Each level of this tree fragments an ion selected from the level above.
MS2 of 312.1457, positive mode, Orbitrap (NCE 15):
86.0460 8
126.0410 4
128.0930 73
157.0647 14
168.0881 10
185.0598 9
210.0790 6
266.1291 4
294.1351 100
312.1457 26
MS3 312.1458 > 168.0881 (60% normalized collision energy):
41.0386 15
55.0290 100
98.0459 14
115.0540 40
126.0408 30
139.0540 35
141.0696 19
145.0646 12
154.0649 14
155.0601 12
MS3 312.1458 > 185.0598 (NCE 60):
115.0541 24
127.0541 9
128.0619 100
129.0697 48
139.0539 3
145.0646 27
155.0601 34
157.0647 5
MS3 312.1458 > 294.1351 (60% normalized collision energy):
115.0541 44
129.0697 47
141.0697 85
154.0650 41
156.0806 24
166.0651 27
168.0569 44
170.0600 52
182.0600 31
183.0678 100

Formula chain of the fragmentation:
C16H18N5O2+ -(C10H8O)-> C6H10N5O+
C16H18N5O2+ -(C4H9N5)-> C12H9O2+
C16H18N5O2+ -(H2O)-> C16H16N5O+
Q: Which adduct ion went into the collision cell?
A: [M+H]+
Q: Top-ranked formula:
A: C16H17N5O2
Q: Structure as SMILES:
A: CCCn1nnc(NC(=O)COc2ccc3ccccc3c2)n1
